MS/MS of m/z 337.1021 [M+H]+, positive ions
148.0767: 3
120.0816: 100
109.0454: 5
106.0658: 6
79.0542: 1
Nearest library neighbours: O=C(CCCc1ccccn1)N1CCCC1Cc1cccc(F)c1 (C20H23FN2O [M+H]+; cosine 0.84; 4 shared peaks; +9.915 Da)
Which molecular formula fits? C16H17FN2O3S
Major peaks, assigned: 109.0454 C7H6F+
Detected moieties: amide; sulfonamide; benzene ring; aryl fluoride
Report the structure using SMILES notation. CNC(=O)C(NS(=O)(=O)c1cc(F)ccc1C)c1ccccc1
Identity: 2-(5-fluoro-2-methylbenzenesulfonamido)-N-methyl-2-phenylacetamide
Instrument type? Bruker timsTOF Pro 2
Which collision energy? 40 eV
Collision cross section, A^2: 172.0
